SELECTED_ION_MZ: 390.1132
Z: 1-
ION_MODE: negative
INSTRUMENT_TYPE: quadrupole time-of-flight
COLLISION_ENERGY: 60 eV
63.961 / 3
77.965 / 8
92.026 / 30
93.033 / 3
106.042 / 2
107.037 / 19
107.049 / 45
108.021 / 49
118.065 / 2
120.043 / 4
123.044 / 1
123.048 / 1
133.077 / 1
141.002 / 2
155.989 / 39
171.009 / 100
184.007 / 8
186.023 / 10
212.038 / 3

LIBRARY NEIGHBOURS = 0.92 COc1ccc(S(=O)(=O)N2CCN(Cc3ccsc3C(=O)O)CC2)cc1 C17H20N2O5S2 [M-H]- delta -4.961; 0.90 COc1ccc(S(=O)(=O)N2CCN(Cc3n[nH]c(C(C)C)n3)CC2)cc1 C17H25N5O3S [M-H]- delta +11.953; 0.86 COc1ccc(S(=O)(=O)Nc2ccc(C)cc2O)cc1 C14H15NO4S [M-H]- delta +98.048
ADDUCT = [M-H]-
CANDIDATE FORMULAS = C18H21N3O5S (+0.7 ppm), C19H23ClN3O2P (-3.0 ppm), C18H24ClF2NO2S (+5.2 ppm), C19H19F2N3O2S (+9.9 ppm); 136 CHNOPSFCl formulas within 10 ppm
FORMULA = C18H21N3O5S
FRAGMENTS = 186.023 C7H8NO3S-, 184.007 C7H6NO3S-, 107.049 C7H7O-, 77.965 NO2S-, 63.961 O2S-
SMILES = COc1ccc(S(=O)(=O)N2CCN(Cc3ncccc3C(=O)O)CC2)cc1
